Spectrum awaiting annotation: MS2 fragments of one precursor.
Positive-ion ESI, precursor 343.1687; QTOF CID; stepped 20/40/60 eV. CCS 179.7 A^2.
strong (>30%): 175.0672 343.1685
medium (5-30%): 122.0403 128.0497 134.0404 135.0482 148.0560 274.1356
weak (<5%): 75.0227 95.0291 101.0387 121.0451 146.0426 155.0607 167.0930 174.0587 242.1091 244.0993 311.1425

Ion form [M+H]+; neutral M computed as 343.1687 - 1.0073 = 342.1614.
Mass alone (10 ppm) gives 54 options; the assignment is C17H19FN6O, error +2.9 ppm, RDBE 11.
MS2 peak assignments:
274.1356 C15H17FN3O+, loss of C2H3N3
175.0672 C10H8FN2+, loss of C7H12N4O
128.0497 C9H6N+, loss of C8H14FN5O
95.0291 C6H4F+, loss of C11H16N6O
Fragment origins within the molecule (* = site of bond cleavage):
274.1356 *C1CC(OC)CN1Cc1ccn(-c2ccccc2F)n1
175.0672 *Cc1ccn(-c2ccccc2F)n1
95.0291 *c1ccccc1F
Structure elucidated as COC1CC(c2ncn[nH]2)N(Cc2ccn(-c3ccccc3F)n2)C1; its formula is C17H19FN6O.
